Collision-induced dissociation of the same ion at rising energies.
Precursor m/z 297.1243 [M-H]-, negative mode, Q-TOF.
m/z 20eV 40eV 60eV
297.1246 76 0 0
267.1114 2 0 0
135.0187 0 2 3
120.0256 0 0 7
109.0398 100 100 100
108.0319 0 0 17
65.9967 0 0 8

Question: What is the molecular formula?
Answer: C17H18N2O3
Question: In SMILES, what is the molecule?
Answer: O=C(Nc1ncccc1O)C1CCCOC1c1ccccc1
Question: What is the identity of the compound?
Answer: N-(3-hydroxypyridin-2-yl)-2-phenyloxane-3-carboxamide
